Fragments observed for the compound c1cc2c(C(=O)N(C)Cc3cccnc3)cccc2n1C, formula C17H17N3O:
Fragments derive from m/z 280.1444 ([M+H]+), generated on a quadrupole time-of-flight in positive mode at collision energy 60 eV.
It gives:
77.039,"42"
80.050,"3"
89.039,"2"
92.050,"9"
93.058,"6"
94.065,"4"
102.047,"6"
103.055,"62"
128.050,"16"
130.065,"100"
155.060,"2"
156.068,"3"
158.062,"8"
205.076,"5"
